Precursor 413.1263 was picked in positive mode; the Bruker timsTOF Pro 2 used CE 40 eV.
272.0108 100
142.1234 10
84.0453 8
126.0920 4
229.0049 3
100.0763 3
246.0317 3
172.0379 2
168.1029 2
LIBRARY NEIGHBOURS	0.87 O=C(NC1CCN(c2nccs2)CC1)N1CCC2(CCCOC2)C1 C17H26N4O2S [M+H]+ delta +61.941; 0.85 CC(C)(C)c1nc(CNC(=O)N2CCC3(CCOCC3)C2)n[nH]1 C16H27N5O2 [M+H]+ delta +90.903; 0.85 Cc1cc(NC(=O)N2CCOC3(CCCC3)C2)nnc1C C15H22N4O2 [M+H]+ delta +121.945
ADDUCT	[M+H]+
FORMULA	C18H19F3N4O2S
DIAGNOSTIC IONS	100.0763 = methylene-morpholinium
SMILES	CC1CN(C(=O)Nc2nnc(-c3ccc(C(F)(F)F)cc3)s2)CC(C2CC2)O1
NAME	2-cyclopropyl-6-methyl-N-{5-[4-(trifluoromethyl)phenyl]-1,3,4-thiadiazol-2-yl}morpholine-4-carboxamide
